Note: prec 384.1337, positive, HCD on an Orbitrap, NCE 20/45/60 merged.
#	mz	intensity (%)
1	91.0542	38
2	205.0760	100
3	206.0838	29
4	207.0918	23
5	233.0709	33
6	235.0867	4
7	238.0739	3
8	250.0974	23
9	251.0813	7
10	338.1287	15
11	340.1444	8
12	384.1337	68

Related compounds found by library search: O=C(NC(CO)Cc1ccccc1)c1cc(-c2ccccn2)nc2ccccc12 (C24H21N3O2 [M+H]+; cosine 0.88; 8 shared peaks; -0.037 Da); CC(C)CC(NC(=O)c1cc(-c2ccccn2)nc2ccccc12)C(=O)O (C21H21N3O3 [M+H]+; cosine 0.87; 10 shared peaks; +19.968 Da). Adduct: [M+H]+. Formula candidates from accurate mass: C23H17N3O3 (-1.5 ppm), C8H24ClF2N9S2 (+3.0 ppm), C9H24Cl2FN7O4 (+3.5 ppm), C16H22FN5OS2 (+3.8 ppm); 61 CHNOPSFCl formulas within 5 ppm. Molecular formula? C23H17N3O3. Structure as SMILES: O=C(NC(C(=O)O)c1ccccc1)c1cc(-c2ccccn2)nc2ccccc12.
